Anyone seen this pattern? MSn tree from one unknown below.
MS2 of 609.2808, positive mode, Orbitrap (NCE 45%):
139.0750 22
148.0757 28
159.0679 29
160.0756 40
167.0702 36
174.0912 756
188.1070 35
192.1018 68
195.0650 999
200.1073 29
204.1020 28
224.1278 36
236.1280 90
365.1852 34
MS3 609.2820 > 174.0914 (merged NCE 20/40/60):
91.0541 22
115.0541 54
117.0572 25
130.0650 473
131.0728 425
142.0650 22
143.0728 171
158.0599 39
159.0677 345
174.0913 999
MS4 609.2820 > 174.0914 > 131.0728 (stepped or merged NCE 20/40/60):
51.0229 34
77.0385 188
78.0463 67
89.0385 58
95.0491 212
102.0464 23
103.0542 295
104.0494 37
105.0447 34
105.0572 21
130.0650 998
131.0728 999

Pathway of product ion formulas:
C33H41N2O9+ -(C22H29NO8)-> C11H12NO+ -(C2H3O)-> C9H9N+
1. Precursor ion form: [M+H]+
2. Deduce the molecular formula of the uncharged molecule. C33H40N2O9
3. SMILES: COC(=O)C1C2CC3c4[nH]c5cc(OC)ccc5c4CCN3CC2CC(OC(=O)c2cc(OC)c(OC)c(OC)c2)C1OC
4. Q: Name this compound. reserpine
